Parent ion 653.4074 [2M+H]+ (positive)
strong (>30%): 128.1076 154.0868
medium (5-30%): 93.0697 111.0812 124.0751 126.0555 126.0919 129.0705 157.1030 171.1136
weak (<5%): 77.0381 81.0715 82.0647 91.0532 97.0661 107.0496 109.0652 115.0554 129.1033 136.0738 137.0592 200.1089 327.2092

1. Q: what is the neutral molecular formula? C20H26N2O2
2. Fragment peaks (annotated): 157.1030 C12H13+; 154.0868 C8H12NO2+; 129.0705 C10H9+; 128.1076 C7H14NO+; 111.0812 C7H11O+
3. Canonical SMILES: O=C(NCC1CC12CCc1ccccc12)N1CCC2(CCOC2)C1
4. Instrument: Bruker timsTOF Pro 2
5. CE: 60 eV
6. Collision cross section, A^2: 260.2
